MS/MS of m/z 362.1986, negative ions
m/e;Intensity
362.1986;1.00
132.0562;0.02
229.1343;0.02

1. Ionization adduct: [M-H]-
2. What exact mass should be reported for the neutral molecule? 363.2059
3. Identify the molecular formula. C21H25N5O
4. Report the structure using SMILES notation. O=C(Nc1ccc2[nH]ncc2c1)C1CCn2c(cnc2C2CCCCC2)C1
5. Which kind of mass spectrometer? Orbitrap ID-X
6. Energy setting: NCE 20
